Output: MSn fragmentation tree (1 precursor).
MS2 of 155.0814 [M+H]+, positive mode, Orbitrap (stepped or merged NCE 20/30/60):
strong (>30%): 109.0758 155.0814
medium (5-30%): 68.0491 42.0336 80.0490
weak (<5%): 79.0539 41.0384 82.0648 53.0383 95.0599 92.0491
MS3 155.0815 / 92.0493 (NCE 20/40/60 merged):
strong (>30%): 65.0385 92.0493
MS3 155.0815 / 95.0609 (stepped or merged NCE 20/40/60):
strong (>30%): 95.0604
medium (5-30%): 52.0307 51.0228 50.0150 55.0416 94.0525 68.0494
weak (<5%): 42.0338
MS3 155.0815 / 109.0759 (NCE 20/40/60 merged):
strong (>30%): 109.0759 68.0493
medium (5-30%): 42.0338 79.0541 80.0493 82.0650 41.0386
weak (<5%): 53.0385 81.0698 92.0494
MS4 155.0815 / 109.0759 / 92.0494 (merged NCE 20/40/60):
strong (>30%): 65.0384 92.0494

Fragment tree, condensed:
C7H11N2O2+, minus CH5NO2 gives C6H6N+
C7H11N2O2+, minus C2H4O2 gives C5H7N2+
C7H11N2O2+, minus CH2O2 gives C6H9N2+, minus H3N gives C6H6N+
1. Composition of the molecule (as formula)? C7H10N2O2
2. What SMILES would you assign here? Cc1cc(C)n(CC(=O)O)n1
